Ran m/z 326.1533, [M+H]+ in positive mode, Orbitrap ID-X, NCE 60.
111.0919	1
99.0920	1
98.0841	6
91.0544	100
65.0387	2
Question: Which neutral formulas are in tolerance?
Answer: C15H23N3O3S (0.0 ppm), C13H17F2N7O (-0.7 ppm), C14H25ClFNO4 (+1.3 ppm); 17 CHNOPSFCl formulas within 5 ppm
Question: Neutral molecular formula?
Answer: C15H23N3O3S
Question: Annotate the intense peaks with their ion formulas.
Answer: 98.0841 C5H10N2+, 91.0544 C7H7+
Question: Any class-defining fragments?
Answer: 91.0544 = benzyl/tropylium
Question: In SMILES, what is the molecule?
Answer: CN1CCN(C(=O)CN(Cc2ccccc2)S(C)(=O)=O)CC1
